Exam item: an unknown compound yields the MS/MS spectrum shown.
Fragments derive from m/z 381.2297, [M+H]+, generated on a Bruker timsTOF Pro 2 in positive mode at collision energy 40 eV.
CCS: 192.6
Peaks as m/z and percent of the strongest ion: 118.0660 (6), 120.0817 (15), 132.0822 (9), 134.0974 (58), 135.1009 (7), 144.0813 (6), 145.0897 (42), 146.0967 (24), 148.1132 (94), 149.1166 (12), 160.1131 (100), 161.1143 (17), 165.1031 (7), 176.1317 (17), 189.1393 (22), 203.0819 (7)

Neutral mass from [M+H]+: 381.2297 - 1.0073 = 380.2224 Da.
41 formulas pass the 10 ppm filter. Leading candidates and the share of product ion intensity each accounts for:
C19H29FN4O3 +0.1 ppm, 96%
C22H28N4O2 +3.1 ppm, 96%
C19H32N4O2S -5.7 ppm, 96%
Coverage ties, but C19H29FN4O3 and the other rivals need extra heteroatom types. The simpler C22H28N4O2 is right (+3.1 ppm; RDBE 11).
Explained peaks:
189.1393 C12H17N2+, loss of C10H12N2O2
176.1317 C11H16N2+, loss of C11H13N2O2
160.1131 C11H14N+, loss of C11H15N3O2
148.1132 C10H14N+, loss of C12H15N3O2
146.0967 C10H12N+, loss of C12H17N3O2
145.0897 C10H11N+, loss of C12H18N3O2
134.0974 C9H12N+, loss of C13H17N3O2
132.0822 C9H10N+, loss of C13H19N3O2
120.0817 C8H10N+, loss of C14H19N3O2
Bond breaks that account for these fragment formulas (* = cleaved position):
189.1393 *CN1Cc2ccccc2N(C)CC1C
176.1317 *N1Cc2ccccc2N(C)CC1C
160.1131 *Cc1ccccc1N(C)CC(*)C
148.1132 *c1ccccc1N(C)CC(*)C
These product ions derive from CC1CN(C)c2ccccc2CN1CC(=O)Nc1cccc(C(=O)N(C)C)c1, molecular formula C22H28N4O2.
